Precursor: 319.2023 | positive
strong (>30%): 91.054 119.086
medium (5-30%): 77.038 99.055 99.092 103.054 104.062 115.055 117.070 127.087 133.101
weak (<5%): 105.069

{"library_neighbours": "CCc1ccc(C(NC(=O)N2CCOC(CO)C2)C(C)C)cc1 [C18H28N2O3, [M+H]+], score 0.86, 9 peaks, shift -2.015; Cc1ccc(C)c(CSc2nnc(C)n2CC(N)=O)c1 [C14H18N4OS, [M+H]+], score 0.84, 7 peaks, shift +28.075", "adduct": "[M+H]+", "neutral_mass": "318.1943", "candidate_formulas": "C11H26N8OS (0.0 ppm), C18H26N2O3 (+2.1 ppm), C13H26F4N2O2 (+6.2 ppm), C18H26F4 (-6.4 ppm), C11H23FN8O2 (+7.0 ppm); 17 CHNOPSFCl formulas within 10 ppm", "formula": "C18H26N2O3", "rdbe": "7", "smiles": "COC(=O)N1CCCN(C(=O)CCc2ccc(C)cc2C)CC1", "instrument": "Bruker timsTOF Pro 2", "collision_energy": "60 eV", "ccs": "173.6"}
